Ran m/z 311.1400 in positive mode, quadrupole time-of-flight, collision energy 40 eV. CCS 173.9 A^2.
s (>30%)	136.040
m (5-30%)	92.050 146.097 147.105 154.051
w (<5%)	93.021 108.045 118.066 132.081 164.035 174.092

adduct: [M+H]+
neutral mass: 310.1317
formula: C18H18N2O3
fragments: 147.105 C10H13N+; 146.097 C10H12N+; 136.040 C7H6NO2+; 92.050 C6H6N+
groups: ester; amide; methoxy; benzene ring; pyridine
smiles: c1cc(C(=O)N2CC(C)Cc3ccccc32)ncc1C(=O)OC
